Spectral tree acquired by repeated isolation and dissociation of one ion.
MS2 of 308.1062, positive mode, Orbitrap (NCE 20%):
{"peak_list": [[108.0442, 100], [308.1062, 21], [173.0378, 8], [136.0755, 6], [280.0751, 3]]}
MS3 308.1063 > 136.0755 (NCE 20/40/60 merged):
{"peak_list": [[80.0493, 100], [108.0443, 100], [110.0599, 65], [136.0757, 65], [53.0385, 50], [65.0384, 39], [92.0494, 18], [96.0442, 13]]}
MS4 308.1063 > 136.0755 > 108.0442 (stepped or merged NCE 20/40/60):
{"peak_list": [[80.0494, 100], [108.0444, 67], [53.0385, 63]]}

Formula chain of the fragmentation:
C14H18N3O3S+ -(C6H8N2O2S)-> C8H10NO+ -(C2H4)-> C6H6NO+
1. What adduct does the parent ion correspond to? [M+H]+
2. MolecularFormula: C14H17N3O3S
3. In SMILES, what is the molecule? CCOc1ncccc1CN(C)S(=O)(=O)c1cccnc1
4. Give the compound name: N-[(2-ETHOXYPYRIDIN-3-YL)METHYL]-N-METHYLPYRIDINE-3-SULFONAMIDE
